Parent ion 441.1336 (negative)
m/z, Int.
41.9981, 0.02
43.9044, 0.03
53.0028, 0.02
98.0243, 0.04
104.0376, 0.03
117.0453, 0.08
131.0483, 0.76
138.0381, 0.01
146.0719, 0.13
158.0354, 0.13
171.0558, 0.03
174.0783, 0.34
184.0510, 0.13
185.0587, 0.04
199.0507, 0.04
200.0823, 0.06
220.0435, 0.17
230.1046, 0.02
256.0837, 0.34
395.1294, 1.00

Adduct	[M+HCOO]-
Candidate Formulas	C18H21F5O4 (-1.5 ppm), C19H20N6O2S (-3.7 ppm), C15H22F6O5 (-4.4 ppm); 86 CHNOPSFCl formulas within 5 ppm
Formula	C19H20N6O2S
Precursor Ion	C20H21N6O4S-
Fragments	395.1294 C19H19N6O2S-; 256.0837 C12H10N5O2-; 220.0435 C11H10NO2S-; 174.0783 C8H8N5-; 98.0243 C4H4NO2-
Neutral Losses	CH2O2 (formic acid from the adduct) to 395.1294
Smiles	Cn1nnnc1-c1cccc(NC(=O)CCC(=O)N2CCc3sccc3C2)c1
Instrument	Orbitrap ID-X, MSn scans merged into one pseudo-MS2
Collision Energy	NCE 15/20/40/60 merged
